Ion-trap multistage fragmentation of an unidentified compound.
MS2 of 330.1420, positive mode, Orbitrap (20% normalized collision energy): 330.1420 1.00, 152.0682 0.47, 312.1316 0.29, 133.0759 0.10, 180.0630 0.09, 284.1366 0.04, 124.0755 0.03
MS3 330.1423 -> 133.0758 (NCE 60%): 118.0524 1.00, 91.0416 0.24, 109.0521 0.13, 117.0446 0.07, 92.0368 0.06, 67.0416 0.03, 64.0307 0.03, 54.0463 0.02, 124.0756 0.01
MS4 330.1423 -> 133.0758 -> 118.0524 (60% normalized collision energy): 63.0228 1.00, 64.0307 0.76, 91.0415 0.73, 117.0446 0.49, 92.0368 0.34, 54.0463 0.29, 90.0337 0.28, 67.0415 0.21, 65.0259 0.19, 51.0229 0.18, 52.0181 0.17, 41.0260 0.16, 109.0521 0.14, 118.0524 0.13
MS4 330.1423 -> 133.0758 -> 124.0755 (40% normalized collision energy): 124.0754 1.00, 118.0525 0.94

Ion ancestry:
C15H19F3N3O2+ -(C7H10F3NO2)-> C8H9N2+ -(CH3)-> C7H6N2+
{"adduct": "[M+H]+", "formula": "C15H18F3N3O2", "smiles": "CCc1ccnc(C(=O)NC2CCCN(CC(F)(F)F)C2=O)c1"}
